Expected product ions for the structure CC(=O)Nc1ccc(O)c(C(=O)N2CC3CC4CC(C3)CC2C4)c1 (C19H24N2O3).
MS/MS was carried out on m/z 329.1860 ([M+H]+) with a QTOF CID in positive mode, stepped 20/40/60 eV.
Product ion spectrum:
peak_mz: [79.055, 93.071, 107.086, 108.045, 135.118, 152.144, 178.051, 329.187]
intensity: [7, 10, 6, 8, 12, 10, 32, 100]
label: ["C6H7+", "C7H9+", "C8H11+", "C6H6NO+", "C10H15+", "C10H18N+", "C9H8NO3+", "C19H25N2O3+"]
Ion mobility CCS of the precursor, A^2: 180.0
